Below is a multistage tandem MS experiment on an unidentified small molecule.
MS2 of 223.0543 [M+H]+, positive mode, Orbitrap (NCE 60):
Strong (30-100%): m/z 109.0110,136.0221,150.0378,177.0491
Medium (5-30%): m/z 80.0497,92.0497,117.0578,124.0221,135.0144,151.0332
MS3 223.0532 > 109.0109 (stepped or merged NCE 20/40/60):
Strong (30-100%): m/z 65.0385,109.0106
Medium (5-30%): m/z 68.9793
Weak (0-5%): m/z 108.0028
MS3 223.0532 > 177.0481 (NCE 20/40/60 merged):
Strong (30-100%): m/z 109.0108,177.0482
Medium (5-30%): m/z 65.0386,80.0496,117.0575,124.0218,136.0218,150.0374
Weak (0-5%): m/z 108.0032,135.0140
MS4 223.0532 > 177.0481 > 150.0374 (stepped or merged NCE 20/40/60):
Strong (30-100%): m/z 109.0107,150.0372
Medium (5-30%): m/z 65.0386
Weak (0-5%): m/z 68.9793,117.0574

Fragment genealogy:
C10H11N2O2S+ -(CH2O2)-> C9H9N2S+ -(CHN)-> C8H8NS+
Formula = C10H10N2O2S
Smiles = Cc1nc(-c2cc(C(=O)O)n(C)c2)cs1
